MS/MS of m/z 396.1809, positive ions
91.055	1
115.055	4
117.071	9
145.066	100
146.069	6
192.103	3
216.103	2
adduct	[M+H]+
candidate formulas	C23H25NO5 (+0.9 ppm), C16H23ClFN9 (-3.2 ppm), C15H29F4NO4S (-4.3 ppm), C12H26F4N5O3P (+6.8 ppm); 89 CHNOPSFCl formulas within 10 ppm
formula	C23H25NO5
smiles	c1c(C(=O)N2CCc3cc(OC)c(OC)cc3C2CC(=O)O)ccc2c1CCC2
instrument	Bruker timsTOF Pro 2
collision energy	40 eV
ccs	202.1
